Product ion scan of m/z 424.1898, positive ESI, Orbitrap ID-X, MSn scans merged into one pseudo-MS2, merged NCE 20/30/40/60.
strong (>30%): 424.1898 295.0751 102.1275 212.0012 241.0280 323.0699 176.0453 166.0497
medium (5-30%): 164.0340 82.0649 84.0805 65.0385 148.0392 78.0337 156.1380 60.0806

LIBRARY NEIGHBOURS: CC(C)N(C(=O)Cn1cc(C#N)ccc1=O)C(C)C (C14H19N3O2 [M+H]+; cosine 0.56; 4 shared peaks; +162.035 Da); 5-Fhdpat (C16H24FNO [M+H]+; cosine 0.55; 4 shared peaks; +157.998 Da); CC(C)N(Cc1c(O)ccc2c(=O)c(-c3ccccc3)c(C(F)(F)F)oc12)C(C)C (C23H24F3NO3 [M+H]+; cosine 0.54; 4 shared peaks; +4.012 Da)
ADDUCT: [M+H]+
FORMULA: C20H29N3O5S
SMILES: CCCN(CCC)C(=O)C1CCN(S(=O)(=O)c2ccc3c(c2)NC(=O)CO3)CC1
NAME: 1-[(3-oxo-3,4-dihydro-2H-1,4-benzoxazin-6-yl)sulfonyl]-N,N-dipropylpiperidine-4-carboxamide
